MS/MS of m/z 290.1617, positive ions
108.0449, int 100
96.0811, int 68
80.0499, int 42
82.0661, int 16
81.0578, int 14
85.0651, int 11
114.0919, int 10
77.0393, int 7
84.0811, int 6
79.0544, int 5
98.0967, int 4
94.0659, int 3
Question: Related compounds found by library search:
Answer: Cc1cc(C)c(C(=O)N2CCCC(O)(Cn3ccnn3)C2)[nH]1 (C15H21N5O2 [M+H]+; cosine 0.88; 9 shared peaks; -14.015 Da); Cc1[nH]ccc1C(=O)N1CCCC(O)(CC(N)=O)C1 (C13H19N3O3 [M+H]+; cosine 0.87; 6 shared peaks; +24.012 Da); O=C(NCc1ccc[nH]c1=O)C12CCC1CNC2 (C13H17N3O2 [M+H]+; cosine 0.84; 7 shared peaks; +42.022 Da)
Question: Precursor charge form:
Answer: [M+H]+
Question: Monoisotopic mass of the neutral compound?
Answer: 289.1539
Question: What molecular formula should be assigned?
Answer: C14H19N5O2
Question: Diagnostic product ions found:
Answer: 84.0811 = tetrahydropyridinium (piperidine type)
Question: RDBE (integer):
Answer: 8
Question: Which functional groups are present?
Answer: amide; alcohol; piperidine
Question: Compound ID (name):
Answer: 1-(3-methyl-1H-pyrrole-2-carbonyl)-3-[(1H-1,2,3-triazol-1-yl)methyl]piperidin-3-ol
Question: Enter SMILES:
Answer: Cc1cc[nH]c1C(=O)N1CCCC(O)(Cn2ccnn2)C1
Question: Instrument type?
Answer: Bruker timsTOF Pro 2
Question: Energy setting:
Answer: 60 eV
